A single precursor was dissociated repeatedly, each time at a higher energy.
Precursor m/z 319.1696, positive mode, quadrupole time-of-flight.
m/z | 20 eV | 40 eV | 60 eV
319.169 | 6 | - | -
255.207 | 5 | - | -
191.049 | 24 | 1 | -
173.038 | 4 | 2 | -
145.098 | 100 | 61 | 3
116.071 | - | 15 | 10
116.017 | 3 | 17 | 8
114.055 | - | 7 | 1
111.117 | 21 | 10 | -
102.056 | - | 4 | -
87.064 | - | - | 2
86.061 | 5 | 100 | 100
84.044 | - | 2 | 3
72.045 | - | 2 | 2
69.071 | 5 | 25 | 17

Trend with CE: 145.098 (C6H13N2O2+) dominant early, 86.061 (C4H8NO+) dominant late.
Question: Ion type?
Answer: [M+H]+
Question: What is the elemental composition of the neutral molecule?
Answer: C14H26N2O4S
Question: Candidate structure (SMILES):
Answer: CNC(=O)C1CN(S(=O)(=O)C2CC(C)CC(C)C2)CCO1
Question: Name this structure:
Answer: 4-[(3,5-dimethylcyclohexyl)sulfonyl]-N-methylmorpholine-2-carboxamide
